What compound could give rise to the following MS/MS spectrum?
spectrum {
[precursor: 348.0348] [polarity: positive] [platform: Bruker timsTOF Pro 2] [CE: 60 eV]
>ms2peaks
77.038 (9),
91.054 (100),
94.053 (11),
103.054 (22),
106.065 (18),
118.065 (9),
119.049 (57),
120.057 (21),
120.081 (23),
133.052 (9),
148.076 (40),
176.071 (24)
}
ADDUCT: [M+H]+
FORMULA: C15H14BrN3O2
SMILES: CC(Nc1ccc(Br)cn1)c1ccc2c(c1)NC(=O)CO2
NAME: 6-{1-[(5-bromopyridin-2-yl)amino]ethyl}-3,4-dihydro-2H-1,4-benzoxazin-3-one
